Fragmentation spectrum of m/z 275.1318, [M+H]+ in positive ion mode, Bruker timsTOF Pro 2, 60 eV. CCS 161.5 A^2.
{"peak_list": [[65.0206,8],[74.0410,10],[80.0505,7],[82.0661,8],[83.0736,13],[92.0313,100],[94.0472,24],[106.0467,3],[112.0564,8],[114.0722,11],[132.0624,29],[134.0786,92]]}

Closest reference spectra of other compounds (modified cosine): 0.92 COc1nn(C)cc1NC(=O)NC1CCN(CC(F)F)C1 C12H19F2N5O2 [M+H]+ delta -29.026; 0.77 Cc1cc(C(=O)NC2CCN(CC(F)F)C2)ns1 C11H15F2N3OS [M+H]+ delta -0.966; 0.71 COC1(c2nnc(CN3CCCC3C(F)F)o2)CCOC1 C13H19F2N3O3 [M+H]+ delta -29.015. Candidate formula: C11H16F2N4O2. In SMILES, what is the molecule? C(C(F)F)N1CCC(NC(=O)Nc2conc2C)C1.
